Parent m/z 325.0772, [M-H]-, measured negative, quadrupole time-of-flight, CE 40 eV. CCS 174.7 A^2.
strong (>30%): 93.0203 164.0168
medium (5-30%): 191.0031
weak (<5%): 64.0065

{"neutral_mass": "326.0837", "formula": "C16H14N4O2S", "fragments": "191.0031 C7H3N4OS-; 164.0168 C8H6NOS-", "rdbe": "12", "smiles": "O=C(Cc1csc(-c2nnc[nH]2)n1)OCC=Cc1ccccc1", "name": "3-phenylprop-2-en-1-yl 2-[2-(4H-1,2,4-triazol-3-yl)-1,3-thiazol-4-yl]acetate"}
